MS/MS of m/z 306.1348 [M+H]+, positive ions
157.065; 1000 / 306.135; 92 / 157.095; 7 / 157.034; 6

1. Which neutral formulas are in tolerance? C17H15N5O (-0.4 ppm), C9H17ClFN9 (-1.4 ppm), C10H21F2NO7 (-3.6 ppm); 16 CHNOPSFCl formulas within 5 ppm
2. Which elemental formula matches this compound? C17H15N5O
3. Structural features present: benzene ring; furan; pyrimidine
4. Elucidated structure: Cc1cc(NCc2ccc(-c3ccoc3)cc2)n2ncnc2n1
5. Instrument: Orbitrap ID-X
6. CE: NCE 30
